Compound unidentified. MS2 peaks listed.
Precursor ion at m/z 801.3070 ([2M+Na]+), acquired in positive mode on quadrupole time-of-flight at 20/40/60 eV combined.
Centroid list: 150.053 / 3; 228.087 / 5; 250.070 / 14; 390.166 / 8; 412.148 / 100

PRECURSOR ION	C38H46N6NaO12+
FRAGMENTS	412.148 C19H23N3NaO6+; 150.053 C6H9NNaO2+
FORMULA	C19H23N3O6
SMILES	CCOc1ccc(-c2noc(CCC(=O)N3CCOC(CC(=O)O)C3)n2)cc1
